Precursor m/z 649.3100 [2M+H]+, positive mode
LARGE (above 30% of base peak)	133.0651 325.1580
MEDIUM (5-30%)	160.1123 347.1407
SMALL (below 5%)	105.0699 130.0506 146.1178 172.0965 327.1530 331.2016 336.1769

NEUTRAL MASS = 324.1508
FORMULA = C16H24N2O3S
SMILES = Cc1ccc(C(=O)N2CCCCC2CNS(C)(=O)=O)c(C)c1
INSTRUMENT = Bruker timsTOF Pro 2
COLLISION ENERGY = 40 eV
CCS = 244.7
